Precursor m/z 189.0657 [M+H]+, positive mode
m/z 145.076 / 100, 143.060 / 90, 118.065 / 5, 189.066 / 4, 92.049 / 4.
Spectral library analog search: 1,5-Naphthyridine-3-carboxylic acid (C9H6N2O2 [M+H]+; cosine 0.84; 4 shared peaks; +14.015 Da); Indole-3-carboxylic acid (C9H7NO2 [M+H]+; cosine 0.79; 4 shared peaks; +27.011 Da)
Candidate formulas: C10H8N2O2 (-0.8 ppm), C7H12ClF3 (+2.5 ppm), C5H9ClN6 (+3.7 ppm)
Write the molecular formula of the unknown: C10H8N2O2
Give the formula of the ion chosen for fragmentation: C10H9N2O2+
Annotate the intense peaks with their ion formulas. 145.076 C9H9N2+; 143.060 C9H7N2+
Losses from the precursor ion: CO2 (carbon dioxide) to 145.076; CH2O2 (formic acid (or H2O + CO)) to 143.060
SMILES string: Cc1nc2ccccc2nc1C(=O)O
Instrument: Orbitrap ID-X
Collision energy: 30% (normalized)
